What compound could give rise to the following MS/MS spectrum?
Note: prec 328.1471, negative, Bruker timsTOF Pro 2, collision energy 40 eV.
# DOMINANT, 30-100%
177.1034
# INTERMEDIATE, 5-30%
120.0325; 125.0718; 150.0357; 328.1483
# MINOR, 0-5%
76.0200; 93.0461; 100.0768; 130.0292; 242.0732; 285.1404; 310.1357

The [M-H]- assignment implies a neutral mass of 328.1471 + 1.0073 = 329.1544 Da.
Taking C18H20FN3O2 from the 39 candidates at 10 ppm (+1.3 ppm error, RDBE 10).
Peak-by-peak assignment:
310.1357 C18H17FN3O-, loss of water (H2O)
177.1034 C10H13N2O-, loss of C8H6FNO
150.0357 C8H5FNO-, loss of C10H14N2O
120.0325 C6H4N2O-, loss of C12H15FNO
93.0461 C5H5N2-, loss of C13H14FNO2
Substructures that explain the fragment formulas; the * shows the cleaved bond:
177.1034 *c1ccc(NC(=O)C(C)(C)C)nc1
150.0357 *C(=O)Nc1cc(F)ccc1C
93.0461 *Nc1ccc(*)cn1
These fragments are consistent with 6-(2,2-dimethylpropanamido)-N-(5-fluoro-2-methylphenyl)pyridine-3-carboxamide, C18H20FN3O2 (Cc1ccc(F)cc1NC(=O)c1ccc(NC(=O)C(C)(C)C)nc1).
